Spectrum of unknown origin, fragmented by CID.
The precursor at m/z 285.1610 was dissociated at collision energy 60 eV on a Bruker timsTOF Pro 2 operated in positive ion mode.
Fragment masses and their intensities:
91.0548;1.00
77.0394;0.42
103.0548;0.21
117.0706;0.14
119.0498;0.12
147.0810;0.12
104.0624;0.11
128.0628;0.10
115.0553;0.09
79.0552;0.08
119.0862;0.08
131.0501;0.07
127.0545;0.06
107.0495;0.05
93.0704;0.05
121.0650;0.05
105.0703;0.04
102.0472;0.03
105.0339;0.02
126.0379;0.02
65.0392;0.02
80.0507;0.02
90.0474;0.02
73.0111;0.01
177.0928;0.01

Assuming [M+H]+, subtracting the adduct gives 285.1610 - 1.0073 = 284.1537 Da for the neutral.
Mass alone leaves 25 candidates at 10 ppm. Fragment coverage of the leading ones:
C17H20N2O2 +4.4 ppm, 99%
C12H21ClN6 +7.4 ppm, 90%
C14H24N2O2S -7.5 ppm, 91%
C10H17FN8O +9.8 ppm, 96%
For C17H20N2O2, m/z 177.0928 corresponds to C11H13O2+; C10H17FN8O offers no such fragment.
Scoring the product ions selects C17H20N2O2 (mass error +4.4 ppm, RDBE 9).
Fragments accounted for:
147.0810 C10H11O+, loss of C7H10N2O
128.0628 C10H8+, loss of C7H13N2O2
119.0498 C8H7O+, loss of C9H14N2O
117.0706 C9H9+, loss of C8H12N2O2
115.0553 C9H7+, loss of C8H14N2O2
104.0624 C8H8+, loss of C9H13N2O2
103.0548 C8H7+, loss of C9H14N2O2
91.0548 C7H7+, loss of C10H14N2O2; benzyl/tropylium
77.0394 C6H5+, loss of C11H16N2O2; phenyl
Pretty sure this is COc1cc2c(cc1CNCc1ccncc1)OC(C)C2 - formula checks out as C17H20N2O2.
